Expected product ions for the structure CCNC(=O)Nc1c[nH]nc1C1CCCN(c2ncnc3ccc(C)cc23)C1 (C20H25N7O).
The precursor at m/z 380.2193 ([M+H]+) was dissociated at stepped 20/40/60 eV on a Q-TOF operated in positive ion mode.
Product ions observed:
5-30%: [122.0356	143.0611	145.0766	160.0878	172.0877	309.1824]
>30%: [335.1621	380.2198]
Ion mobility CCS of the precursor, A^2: 188.4
